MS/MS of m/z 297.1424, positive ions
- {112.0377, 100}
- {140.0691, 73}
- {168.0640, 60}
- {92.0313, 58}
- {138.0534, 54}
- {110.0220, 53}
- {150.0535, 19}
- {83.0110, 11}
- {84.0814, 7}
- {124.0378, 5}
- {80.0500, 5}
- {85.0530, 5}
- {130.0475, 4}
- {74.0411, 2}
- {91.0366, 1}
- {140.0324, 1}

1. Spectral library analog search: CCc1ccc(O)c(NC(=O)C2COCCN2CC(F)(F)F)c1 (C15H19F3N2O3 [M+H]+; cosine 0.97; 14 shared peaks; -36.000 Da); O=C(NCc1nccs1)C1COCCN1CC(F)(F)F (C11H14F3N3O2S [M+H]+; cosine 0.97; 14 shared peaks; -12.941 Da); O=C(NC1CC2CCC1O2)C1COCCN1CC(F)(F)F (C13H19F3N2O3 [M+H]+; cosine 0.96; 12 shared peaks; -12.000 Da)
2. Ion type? [M+H]+
3. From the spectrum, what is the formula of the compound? C12H19F3N2O3
4. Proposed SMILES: CC1(O)CCN(C(=O)C2COCCN2CC(F)(F)F)C1
5. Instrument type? Bruker timsTOF Pro 2
6. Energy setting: 60 eV
7. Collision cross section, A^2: 159.1
